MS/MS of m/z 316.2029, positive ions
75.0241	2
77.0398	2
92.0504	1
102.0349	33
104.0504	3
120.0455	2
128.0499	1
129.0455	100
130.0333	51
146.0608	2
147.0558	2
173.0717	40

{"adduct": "[M+H]+", "formula": "C18H25N3O2", "fragments": "173.0717 C10H9N2O+; 129.0455 C8H5N2+", "smiles": "CCCC1(CO)CCN(CCn2cnc3ccccc3c2=O)C1", "instrument": "Bruker timsTOF Pro 2", "collision_energy": "60 eV"}
